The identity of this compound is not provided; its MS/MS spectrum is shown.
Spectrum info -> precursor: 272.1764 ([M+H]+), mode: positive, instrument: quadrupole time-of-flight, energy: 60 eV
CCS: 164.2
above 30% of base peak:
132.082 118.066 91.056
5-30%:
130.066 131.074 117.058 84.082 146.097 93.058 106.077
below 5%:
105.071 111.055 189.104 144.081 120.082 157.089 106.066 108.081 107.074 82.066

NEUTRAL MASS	271.1685
FORMULA	C16H21N3O
GROUPS	aniline nitrogen, urea, benzene ring, piperidine, alkyne
SMILES	C#CCNC(=O)N1CCC(Nc2cccc(C)c2)CC1
